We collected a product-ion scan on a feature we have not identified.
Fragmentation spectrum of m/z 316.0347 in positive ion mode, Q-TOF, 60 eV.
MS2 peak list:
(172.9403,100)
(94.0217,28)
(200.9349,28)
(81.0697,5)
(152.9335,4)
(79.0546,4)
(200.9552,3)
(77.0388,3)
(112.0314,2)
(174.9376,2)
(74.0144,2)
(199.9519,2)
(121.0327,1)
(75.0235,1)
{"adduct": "[M+H]+", "formula": "C13H15BrFNO2", "name": "2-bromo-5-fluoro-N-(3-hydroxy-2,2-dimethylcyclobutyl)benzamide", "smiles": "CC1(C)C(O)CC1NC(=O)c1cc(F)ccc1Br"}
